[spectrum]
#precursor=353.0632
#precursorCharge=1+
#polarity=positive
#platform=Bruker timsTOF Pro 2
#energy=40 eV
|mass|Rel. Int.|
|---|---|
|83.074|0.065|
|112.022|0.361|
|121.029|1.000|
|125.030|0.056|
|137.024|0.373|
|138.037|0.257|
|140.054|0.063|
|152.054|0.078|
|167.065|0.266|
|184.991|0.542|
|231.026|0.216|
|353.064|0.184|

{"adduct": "[M+H]+", "candidate_formulas": "C8H22ClN4O3PS2 (-0.1 ppm), C15H16N2O4S2 (+2.2 ppm), C20H13FO3S (-2.9 ppm), C10H14ClF5N4S (+3.2 ppm), C9H18FO11P (-3.3 ppm); 142 CHNOPSFCl formulas within 10 ppm", "formula": "C15H16N2O4S2", "rdbe": "9", "smiles": "O=S(=O)(c1ccc2c(c1)OCO2)N1CCCC(c2nccs2)C1", "name": "1-(1,3-dioxaindane-5-sulfonyl)-3-(1,3-thiazol-2-yl)piperidine"}
